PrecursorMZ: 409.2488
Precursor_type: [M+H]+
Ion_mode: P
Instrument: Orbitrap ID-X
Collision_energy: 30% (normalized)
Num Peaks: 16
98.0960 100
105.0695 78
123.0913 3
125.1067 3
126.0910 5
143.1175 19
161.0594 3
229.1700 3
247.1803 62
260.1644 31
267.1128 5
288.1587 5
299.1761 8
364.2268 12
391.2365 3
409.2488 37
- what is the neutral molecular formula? C25H32N2O3
- Suggested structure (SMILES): c1cccc(CNC(=O)C2(C)CCCN(C(=O)CCc3ccc(OC)cc3)C2)c1C
- What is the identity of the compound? 1-[3-(4-METHOXYPHENYL)PROPANOYL]-3-METHYL-N-[(2-METHYLPHENYL)METHYL]PIPERIDINE-3-CARBOXAMIDE
